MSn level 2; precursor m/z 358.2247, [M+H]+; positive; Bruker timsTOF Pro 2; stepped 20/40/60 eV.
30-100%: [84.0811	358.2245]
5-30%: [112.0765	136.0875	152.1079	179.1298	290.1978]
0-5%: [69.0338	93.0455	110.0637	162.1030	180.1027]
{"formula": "C19H27N5O2", "smiles": "Cc1nccc(N2CCN(C(=O)C3CCCN(C(=O)C4CC4)C3)CC2)n1"}
